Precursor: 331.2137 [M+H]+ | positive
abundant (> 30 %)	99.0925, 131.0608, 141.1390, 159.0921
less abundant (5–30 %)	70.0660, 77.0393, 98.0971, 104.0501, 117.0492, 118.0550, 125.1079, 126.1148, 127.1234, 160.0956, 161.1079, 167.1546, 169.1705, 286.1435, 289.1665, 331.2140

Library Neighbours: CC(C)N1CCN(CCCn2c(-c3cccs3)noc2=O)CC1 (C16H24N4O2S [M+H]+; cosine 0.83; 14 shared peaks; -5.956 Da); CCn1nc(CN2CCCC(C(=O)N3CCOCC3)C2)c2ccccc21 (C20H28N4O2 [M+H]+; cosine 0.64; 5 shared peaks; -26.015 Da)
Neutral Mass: 330.2056
Formula: C18H26N4O2
Groups: tertiary amine, benzene ring, piperazine
Smiles: C(CN1CCN(C(C)C)CC1)Cn1c(-c2ccccc2)noc1=O
Instrument: Bruker timsTOF Pro 2
Collision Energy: 40 eV
Ccs: 175.7
